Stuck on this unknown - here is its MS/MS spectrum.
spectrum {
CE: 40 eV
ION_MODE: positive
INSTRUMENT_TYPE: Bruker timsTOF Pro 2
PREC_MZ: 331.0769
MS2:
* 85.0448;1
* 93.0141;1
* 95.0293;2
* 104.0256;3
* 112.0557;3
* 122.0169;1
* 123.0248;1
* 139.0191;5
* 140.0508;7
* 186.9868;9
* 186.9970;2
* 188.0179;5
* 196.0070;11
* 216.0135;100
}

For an [M+H]+ ion, the uncharged species has mass 331.0769 - 1.0073 = 330.0696 Da.
Of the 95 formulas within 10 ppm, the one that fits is C13H15FN2O5S (+3.2 ppm, RDBE 7).
Interpreting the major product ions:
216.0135 C8H7FNO3S+, loss of C5H9NO2
188.0179 C7H7FNO2S+, loss of C6H9NO3
186.9868 C7H4FO3S+, loss of C6H12N2O2
104.0256 C7H4O+, loss of C6H12FN2O4S
Substructures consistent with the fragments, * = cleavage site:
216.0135 *C(=O)c1ccc(F)c(S(=O)(=O)NC)c1
188.0179 *c1ccc(F)c(S(=O)(=O)NC)c1
186.9868 *C(=O)c1ccc(F)c(S(*)(=O)=O)c1
The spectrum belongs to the C13H15FN2O5S compound CNS(=O)(=O)c1cc(C(=O)N2CCCC2C(=O)O)ccc1F.
